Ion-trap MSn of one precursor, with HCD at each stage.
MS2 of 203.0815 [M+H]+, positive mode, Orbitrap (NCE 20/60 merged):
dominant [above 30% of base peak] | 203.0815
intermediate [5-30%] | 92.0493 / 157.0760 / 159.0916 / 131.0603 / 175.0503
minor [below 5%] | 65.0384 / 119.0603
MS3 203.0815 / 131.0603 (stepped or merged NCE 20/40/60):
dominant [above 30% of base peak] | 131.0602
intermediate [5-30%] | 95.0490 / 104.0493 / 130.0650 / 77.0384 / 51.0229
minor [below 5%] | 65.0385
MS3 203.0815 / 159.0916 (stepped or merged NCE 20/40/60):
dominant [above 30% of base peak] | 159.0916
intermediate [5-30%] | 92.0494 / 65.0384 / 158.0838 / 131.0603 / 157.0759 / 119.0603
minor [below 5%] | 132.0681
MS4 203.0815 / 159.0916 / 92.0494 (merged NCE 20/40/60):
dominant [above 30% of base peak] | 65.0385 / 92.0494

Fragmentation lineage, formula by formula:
C11H11N2O2+, minus C3H4O2 gives C8H7N2+
C11H11N2O2+, minus CO2 gives C10H11N2+
1. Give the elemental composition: C11H10N2O2
2. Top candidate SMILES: n1c2n(c3cc(C(=O)O)ccc13)CCC2
